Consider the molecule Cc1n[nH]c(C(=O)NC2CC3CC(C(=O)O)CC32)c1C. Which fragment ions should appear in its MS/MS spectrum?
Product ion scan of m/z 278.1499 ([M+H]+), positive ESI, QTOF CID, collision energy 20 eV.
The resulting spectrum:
m/z (Th) | rel_int
123.0558 | 100
140.0823 | 58
93.0703 | 36
232.1455 | 22
278.1508 | 17
260.1400 | 13
121.0655 | 6
139.0760 | 5
91.0546 | 5
77.0391 | 3
166.0982 | 3
111.0805 | 3
CCS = 166.0
